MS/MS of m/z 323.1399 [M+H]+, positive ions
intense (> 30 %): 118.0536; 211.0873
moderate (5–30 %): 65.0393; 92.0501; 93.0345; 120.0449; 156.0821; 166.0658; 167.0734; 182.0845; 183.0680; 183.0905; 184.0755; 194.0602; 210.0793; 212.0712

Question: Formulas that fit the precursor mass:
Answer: C13H23ClF4O2 (+1.1 ppm), C19H18N2O3 (+2.7 ppm), C14H18F4N2O2 (+6.8 ppm); 48 CHNOPSFCl formulas within 10 ppm
Question: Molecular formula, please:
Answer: C19H18N2O3
Question: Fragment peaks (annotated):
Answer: 211.0873 C13H11N2O+, 183.0905 C12H11N2+, 92.0501 C6H6N+
Question: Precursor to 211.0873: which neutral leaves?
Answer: C6H8O2
Question: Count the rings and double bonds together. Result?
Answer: 12
Question: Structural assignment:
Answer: O=C(Nc1ccc(-c2nc3ccccc3o2)cc1)C1CCOCC1
Question: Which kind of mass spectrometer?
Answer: Bruker timsTOF Pro 2
Question: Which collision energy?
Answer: 60 eV
Question: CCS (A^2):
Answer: 184.9
